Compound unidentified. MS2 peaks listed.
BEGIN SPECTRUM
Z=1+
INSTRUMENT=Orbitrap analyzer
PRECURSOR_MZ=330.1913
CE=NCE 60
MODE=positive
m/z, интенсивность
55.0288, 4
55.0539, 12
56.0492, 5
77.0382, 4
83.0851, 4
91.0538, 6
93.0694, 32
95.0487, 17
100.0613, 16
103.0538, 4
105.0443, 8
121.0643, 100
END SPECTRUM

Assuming [M+H]+, what neutral mass results? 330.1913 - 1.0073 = 329.1840 Da.
15 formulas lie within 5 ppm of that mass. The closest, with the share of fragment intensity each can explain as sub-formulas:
C16H27NO6 +0.6 ppm, 85%
C12H24ClN9 -0.9 ppm, 45%
C17H31NOS2 -2.1 ppm, 85%
C17H23N5O2 -3.5 ppm, 100%
C17H28FNO2S +4.7 ppm, 87%
m/z 100.0613 is explained by C17H23N5O2 as C2H6N5+; no subformula of C17H28FNO2S matches it.
The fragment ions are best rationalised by C17H23N5O2 (delta -3.5 ppm, RDBE 9).
How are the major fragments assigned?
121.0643 C8H9O+, loss of C9H15N5O
103.0538 C8H7+, loss of C9H17N5O2
100.0613 C2H6N5+, loss of C15H18O2
95.0487 C6H7O+, loss of C11H17N5O
93.0694 C7H9+, loss of C10H15N5O2
91.0538 C7H7+, loss of C10H17N5O2
83.0851 C6H11+, loss of C11H13N5O2
56.0492 C3H6N+, loss of C14H18N4O2
55.0539 C4H7+, loss of C13H17N5O2
Bond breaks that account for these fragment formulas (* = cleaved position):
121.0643 *C(C)Oc1ccccc1
100.0613 *NCc1nnnn1*
95.0487 *Oc1ccccc1
83.0851 *C1CCCCC1
With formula C17H23N5O2, the structure that explains the spectrum is CC(Oc1ccccc1)C(=O)NCc1nnnn1C1CCCCC1.
